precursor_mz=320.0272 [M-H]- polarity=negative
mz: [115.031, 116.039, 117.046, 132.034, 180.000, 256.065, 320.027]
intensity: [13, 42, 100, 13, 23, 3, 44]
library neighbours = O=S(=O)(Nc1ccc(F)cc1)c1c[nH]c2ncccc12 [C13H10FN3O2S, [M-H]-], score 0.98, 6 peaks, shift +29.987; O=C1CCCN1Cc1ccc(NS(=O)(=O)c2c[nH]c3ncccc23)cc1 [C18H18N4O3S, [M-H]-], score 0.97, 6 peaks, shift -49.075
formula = C14H12ClN3O2S
groups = aniline nitrogen; sulfonamide; benzene ring; pyridine; aryl chloride
smiles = Cc1cc(Cl)ccc1NS(=O)(=O)c1c[nH]c2ncccc12
instrument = Bruker timsTOF Pro 2
collision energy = stepped 20/40/60 eV
ccs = 165.0
